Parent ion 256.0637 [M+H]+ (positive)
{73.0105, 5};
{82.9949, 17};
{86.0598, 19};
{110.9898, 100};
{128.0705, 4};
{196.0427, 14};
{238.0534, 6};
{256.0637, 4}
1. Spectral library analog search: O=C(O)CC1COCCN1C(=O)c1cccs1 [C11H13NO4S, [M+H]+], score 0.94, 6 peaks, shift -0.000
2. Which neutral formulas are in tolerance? C11H13NO4S (-0.4 ppm), C9H7F2N5O2 (-1.4 ppm), C6H14ClN5O2S (+2.9 ppm), C10H11FN3O2P (-3.4 ppm); 11 CHNOPSFCl formulas within 5 ppm
3. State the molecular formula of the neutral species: C11H13NO4S
4. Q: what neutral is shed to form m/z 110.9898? C6H11NO3
5. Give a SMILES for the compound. O=C(O)CC1COCCN1C(=O)c1ccsc1
6. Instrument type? Orbitrap ID-X, MSn scans merged into one pseudo-MS2
7. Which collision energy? NCE 20/30/40/60 merged
